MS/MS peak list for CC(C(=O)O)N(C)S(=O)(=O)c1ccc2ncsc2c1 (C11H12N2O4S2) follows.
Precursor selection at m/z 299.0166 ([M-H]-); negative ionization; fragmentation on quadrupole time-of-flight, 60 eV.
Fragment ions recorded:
tall, >30%: [134.007 [C7H4NS-]]
medium, 5-30%: [106.996, 121.000, 148.010]
short, <5%: [64.970 [HO2S-], 90.034, 163.034]
CCS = 163.7
